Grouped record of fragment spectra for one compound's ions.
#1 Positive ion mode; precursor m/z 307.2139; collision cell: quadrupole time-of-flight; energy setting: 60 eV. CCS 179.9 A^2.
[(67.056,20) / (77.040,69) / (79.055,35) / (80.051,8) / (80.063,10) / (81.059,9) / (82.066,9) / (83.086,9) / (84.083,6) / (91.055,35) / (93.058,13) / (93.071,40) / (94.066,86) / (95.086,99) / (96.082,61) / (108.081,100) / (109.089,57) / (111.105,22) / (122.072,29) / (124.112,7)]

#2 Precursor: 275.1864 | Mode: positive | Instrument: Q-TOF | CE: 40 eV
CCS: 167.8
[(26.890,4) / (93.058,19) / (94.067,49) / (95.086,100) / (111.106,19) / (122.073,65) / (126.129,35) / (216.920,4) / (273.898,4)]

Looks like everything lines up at 306.2066 from 307.2139 as [M+H]+, 306.2053 from 275.1864 as [M+H-CH3OH]+ neutral.
{"formula": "C16H26N4O2", "fragments": "from the [M+H]+ precursor, 109.089 C7H11N+; 108.081 C7H10N+; 96.082 C6H10N+; 95.086 C7H11+; 94.066 C6H8N+", "smiles": "COC1(C)CC(N(C)C(=O)C2CCc3[nH]nnc3C2)C1(C)C"}
